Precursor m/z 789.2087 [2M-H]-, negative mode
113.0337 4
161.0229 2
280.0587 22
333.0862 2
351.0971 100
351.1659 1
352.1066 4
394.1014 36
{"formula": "C18H16F3N3O4", "precursor_ion": "C36H31F6N6O8-", "smiles": "O(c1cccc(C(=O)NCCC(=O)NC(N)=O)c1)c1cccc(C(F)(F)F)c1", "instrument": "Bruker timsTOF Pro 2", "collision_energy": "20/40/60 eV combined", "ccs": "258.7"}
